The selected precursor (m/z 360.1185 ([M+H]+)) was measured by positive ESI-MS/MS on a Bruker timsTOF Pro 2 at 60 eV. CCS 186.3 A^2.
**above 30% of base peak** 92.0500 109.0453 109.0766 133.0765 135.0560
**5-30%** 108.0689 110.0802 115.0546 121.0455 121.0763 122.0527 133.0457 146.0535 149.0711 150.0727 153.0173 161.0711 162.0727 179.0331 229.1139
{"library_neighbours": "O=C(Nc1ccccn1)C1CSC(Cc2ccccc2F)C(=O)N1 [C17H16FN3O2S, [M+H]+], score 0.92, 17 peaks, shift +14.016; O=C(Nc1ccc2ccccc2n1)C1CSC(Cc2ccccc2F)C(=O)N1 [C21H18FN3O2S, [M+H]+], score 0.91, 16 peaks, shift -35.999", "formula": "C18H18FN3O2S", "diagnostic_ions": "109.0453 = fluorobenzyl", "smiles": "Cc1ccc(NC(=O)C2CSC(Cc3ccccc3F)C(=O)N2)nc1", "name": "6-[(2-fluorophenyl)methyl]-N-(5-methylpyridin-2-yl)-5-oxothiomorpholine-3-carboxamide"}
